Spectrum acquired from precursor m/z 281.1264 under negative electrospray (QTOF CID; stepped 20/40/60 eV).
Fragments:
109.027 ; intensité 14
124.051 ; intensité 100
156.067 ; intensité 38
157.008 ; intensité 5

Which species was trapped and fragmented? [M-H]-. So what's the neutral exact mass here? 282.1328. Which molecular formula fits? C12H18N4O4. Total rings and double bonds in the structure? 6. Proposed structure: C1(O)(CNC(=O)Nc2ccnc(OC)n2)CCOCC1. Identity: 1-[(4-hydroxyoxan-4-yl)methyl]-3-(2-methoxypyrimidin-4-yl)urea.
